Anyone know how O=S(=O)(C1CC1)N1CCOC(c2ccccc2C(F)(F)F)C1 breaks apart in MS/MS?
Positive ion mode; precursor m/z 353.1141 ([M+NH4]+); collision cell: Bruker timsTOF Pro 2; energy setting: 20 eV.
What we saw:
DOMINANT: 200.067 [C10H9F3N+], 231.087, 337.090
Collision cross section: 250.6
